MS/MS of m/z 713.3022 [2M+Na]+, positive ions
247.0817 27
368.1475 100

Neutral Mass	345.1576
Formula	C19H23NO5
Precursor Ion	C38H46N2NaO10+
Instrument	Bruker timsTOF Pro 2
Collision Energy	40 eV
Ccs	253.6
